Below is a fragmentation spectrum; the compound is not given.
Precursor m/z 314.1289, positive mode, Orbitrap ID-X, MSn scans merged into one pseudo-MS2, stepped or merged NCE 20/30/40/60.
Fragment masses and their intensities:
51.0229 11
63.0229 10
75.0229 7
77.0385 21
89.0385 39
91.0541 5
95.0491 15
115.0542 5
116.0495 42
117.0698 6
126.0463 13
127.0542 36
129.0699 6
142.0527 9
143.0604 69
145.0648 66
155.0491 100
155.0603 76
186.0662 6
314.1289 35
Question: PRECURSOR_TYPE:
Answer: [M+H]+
Question: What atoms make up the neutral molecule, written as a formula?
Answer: C20H15N3O
Question: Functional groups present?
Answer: amide, benzene ring, indole
Question: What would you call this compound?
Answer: N'-(1H-indol-3-ylmethylene)-1-naphthohydrazide
Question: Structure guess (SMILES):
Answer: O=C(NN=Cc1c[nH]c2ccccc12)c1cccc2ccccc12
